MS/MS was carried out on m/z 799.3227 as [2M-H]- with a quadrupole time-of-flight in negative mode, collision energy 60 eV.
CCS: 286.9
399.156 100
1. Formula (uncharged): C22H20N6O2
2. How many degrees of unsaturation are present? 16
